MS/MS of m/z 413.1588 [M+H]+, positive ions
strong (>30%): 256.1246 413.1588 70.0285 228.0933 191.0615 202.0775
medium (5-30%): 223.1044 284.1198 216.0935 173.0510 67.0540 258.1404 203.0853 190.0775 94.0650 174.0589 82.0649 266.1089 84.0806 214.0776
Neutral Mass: 412.1511
Formula: C22H19F3N4O
Fragments: 256.1246 C15H15FN3+, 228.0933 C13H11FN3+, 70.0285 C3H4NO+
Smiles: O=C(Nc1cc(F)cc(F)c1)C1CCCN(c2ccnc(-c3ccc(F)cc3)n2)C1
Instrument: Orbitrap ID-X
Collision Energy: NCE 60
